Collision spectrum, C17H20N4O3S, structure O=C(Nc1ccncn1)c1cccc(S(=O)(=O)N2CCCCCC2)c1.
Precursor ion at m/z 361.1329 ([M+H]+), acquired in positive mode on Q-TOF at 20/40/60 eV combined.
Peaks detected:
77.0388 (I=6) C6H5+; 93.0339 (I=2); 97.0400 (I=8); 98.0968 (I=3) C6H12N+; 105.0339 (I=25) C7H5O+; 120.0212 (I=3);
121.0290 (I=9); 168.9962 (I=15) C7H5O3S+; 190.1235 (I=12); 218.1188 (I=3); 266.0857 (I=26) C13H16NO3S+; 361.1340 (I=100) C17H21N4O3S+
